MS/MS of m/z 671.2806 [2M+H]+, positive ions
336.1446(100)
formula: C17H21NO6
fragments: 336.1446 C17H22NO6+
instrument: Bruker timsTOF Pro 2
collision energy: 20 eV
ccs: 253.1
